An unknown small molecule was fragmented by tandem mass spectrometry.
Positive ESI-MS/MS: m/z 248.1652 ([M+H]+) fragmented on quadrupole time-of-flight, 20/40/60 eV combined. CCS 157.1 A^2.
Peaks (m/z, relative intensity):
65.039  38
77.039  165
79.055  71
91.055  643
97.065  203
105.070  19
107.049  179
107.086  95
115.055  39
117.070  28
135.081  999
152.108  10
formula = C15H21NO2
groups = amide, benzene ring
smiles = CCOc1ccccc1CNC(=O)C1CC1(C)C
